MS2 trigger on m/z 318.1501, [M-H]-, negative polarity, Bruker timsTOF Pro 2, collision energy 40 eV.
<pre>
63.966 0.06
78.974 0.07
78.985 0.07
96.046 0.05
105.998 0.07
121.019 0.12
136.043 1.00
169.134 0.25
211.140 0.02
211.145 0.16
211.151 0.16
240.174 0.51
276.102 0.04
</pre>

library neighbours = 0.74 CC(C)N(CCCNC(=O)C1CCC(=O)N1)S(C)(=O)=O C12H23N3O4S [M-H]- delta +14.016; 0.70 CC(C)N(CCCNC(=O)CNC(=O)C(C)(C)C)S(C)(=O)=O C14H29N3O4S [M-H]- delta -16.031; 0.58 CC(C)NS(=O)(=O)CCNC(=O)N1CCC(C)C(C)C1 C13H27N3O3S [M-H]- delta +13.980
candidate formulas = C13H25N3O4S (+2.5 ppm), C9H24F2N5O3P (-3.5 ppm), C11H22FN7OS (-5.3 ppm); 30 CHNOPSFCl formulas within 10 ppm
formula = C13H25N3O4S
neutral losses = C3H6 (propene) to 276.102
smiles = CC(C)N(CCCNC(=O)C1CCC(=O)NC1)S(C)(=O)=O
